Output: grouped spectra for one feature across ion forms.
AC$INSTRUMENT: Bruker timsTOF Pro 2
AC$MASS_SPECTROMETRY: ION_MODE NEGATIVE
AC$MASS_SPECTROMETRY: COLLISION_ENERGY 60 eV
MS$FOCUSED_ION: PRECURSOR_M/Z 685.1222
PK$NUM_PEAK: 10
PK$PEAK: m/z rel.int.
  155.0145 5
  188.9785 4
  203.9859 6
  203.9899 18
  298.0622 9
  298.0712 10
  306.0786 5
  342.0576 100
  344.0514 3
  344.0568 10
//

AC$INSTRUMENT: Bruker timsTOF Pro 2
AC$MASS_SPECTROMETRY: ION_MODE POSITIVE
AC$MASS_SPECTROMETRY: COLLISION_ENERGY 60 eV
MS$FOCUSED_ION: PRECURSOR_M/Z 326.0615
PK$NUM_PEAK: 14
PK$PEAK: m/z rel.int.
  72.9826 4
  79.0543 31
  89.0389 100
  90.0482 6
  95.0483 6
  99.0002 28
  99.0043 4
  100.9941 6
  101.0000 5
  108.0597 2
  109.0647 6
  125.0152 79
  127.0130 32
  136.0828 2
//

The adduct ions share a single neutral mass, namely 343.0647 from 685.1222 as [2M-H]-, 343.0648 from 326.0615 as [M+H-H2O]+.
1. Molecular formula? C15H18ClNO4S
2. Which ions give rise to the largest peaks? from the [2M-H]- precursor, 342.0576 C15H17ClNO4S-, 203.9899 C7H7ClNO2S-, 188.9785 C7H6ClO2S-
3. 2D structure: Cc1cccc(Cl)c1S(=O)(=O)N1CCC2(CC1)CC2C(=O)O
